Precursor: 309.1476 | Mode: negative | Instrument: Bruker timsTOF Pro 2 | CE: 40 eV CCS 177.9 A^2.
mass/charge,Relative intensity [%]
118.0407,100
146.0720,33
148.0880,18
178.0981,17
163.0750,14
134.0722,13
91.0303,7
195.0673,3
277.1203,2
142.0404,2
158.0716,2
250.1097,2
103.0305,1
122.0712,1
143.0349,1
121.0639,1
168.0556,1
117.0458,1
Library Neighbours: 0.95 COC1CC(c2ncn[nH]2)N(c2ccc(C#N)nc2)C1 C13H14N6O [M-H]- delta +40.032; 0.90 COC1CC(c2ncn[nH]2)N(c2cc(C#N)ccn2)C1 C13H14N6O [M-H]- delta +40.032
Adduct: [M-H]-
Formula: C16H18N6O
Precursor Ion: C16H17N6O-
Fragments: 148.0880 C8H10N3-, 146.0720 C8H8N3-, 118.0407 C6H4N3-
Smiles: COC1CC(c2nc(C3CC3)n[nH]2)N(c2ccc(C#N)nc2)C1
